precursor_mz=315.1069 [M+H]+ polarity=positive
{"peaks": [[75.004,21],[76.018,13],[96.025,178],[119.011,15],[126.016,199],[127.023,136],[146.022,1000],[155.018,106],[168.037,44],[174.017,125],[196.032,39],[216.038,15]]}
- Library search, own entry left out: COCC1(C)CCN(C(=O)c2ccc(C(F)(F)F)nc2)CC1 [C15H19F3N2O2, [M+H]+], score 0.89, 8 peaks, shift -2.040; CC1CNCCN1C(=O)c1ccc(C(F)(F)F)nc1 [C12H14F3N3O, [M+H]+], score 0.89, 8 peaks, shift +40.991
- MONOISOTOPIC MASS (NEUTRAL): 314.0991
- Candidate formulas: C9H19ClN4O6 (+1.0 ppm), C13H13F3N4O2 (+1.8 ppm), C14H22Cl2F2O (-6.2 ppm), C12H19N4O2PS (+9.5 ppm); 54 CHNOPSFCl formulas within 10 ppm
- Empirical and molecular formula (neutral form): C13H13F3N4O2
- Assign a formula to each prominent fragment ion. 196.032 C8H4F2N3O+, 168.037 C7H4F2N3+, 146.022 C6H3F3N+
- Please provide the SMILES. CC(=O)NC(C)(C)c1noc(-c2ccc(C(F)(F)F)nc2)n1
- Which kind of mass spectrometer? Bruker timsTOF Pro 2
- CE: 60 eV
- CCS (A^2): 170.1
